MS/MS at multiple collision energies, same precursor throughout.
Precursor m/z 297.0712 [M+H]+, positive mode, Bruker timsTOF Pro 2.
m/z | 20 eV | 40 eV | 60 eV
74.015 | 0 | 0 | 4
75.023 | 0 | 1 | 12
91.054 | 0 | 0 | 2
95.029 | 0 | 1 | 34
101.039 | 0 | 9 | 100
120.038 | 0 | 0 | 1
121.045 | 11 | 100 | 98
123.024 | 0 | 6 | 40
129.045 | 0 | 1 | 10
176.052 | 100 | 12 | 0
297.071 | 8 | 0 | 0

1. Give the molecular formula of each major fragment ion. 176.052 C10H7FNO+; 95.029 C6H4F+; 75.023 C6H3+
2. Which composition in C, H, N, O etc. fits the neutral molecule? C13H13FN2O3S
3. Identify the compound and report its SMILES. O=S1(=O)CCCN1Cc1ncc(-c2cccc(F)c2)o1
